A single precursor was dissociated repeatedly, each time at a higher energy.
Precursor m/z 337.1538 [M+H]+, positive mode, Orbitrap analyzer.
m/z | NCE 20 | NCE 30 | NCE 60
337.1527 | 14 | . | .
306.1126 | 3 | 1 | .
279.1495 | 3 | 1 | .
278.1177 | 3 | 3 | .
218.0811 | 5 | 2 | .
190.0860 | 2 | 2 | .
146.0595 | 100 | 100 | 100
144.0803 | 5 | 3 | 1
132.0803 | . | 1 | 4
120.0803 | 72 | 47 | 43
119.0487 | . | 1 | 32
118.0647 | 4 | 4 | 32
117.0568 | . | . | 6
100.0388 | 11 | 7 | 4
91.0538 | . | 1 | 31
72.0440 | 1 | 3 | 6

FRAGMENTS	146.0595 C9H8NO+, 120.0803 C8H10N+, 119.0487 C8H7O+, 118.0647 C8H8N+, 100.0388 C4H6NO2+, 91.0538 C7H7+
FORMULA	C20H20N2O3
SMILES	CN1C(=O)COC(C(=O)N2Cc3ccccc3C2)C1c1ccccc1
